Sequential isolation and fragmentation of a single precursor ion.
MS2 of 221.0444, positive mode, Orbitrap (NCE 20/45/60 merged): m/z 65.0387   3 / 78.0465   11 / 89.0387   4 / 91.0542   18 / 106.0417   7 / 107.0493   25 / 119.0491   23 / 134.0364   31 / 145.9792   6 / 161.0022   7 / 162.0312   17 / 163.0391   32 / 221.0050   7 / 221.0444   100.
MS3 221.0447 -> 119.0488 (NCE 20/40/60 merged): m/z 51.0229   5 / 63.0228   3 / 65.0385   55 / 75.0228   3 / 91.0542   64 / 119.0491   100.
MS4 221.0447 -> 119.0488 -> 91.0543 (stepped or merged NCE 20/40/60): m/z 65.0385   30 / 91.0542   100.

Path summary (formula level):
C11H9O5+ -(C3H2O4)-> C8H7O+ -(CO)-> C7H7+
The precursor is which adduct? [M+H]+. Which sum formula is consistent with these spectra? C11H8O5. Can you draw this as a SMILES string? O=C(O)COc1ccc2ccc(=O)oc2c1.
